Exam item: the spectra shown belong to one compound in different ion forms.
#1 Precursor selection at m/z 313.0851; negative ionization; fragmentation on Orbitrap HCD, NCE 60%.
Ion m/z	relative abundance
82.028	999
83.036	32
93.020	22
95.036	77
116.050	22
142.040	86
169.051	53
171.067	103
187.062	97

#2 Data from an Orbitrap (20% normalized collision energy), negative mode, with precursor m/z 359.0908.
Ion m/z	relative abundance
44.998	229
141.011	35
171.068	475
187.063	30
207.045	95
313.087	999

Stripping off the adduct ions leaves 314.0924 from 313.0851 as [M-H]-, 314.0926 from 359.0908 as [M+HCOO]-.
1. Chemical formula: C16H15ClN4O
2. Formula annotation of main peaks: from the [M-H]- precursor, 187.062 C9H7N4O-, 171.067 C9H7N4-, 169.051 C9H5N4-, 95.036 C3H3N4-, 82.028 C2H2N4-
3. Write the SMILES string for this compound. Clc1cccc(COc2ccccc2CNc2ncn[nH]2)c1
